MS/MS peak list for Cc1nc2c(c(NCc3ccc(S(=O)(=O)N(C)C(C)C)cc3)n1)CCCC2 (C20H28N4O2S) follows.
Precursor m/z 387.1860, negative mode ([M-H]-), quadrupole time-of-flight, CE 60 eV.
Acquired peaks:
63.9623 , 5 = O2S-;
64.9695 , 4 = HO2S-;
76.0328 , 16 = C6H4-;
90.0473 , 33 = C7H6-;
104.0510 , 12 = C7H6N-;
105.0470 , 4 = C6H5N2-;
106.0424 , 7 = C5H4N3-;
120.0448 , 6;
136.0438 , 14 = C4H10NO2S-;
139.9931 , 59;
146.0725 , 12 = C8H8N3-;
154.0093 , 50;
160.0883 , 47 = C9H10N3-;
168.0127 , 9 = C7H6NO2S-;
212.0757 , 6 = C10H14NO2S-;
221.1123 , 3;
250.1358 , 15 = C16H16N3-;
251.1439 , 100;
266.1297 , 40;
314.0972 , 4 = C16H16N3O2S-
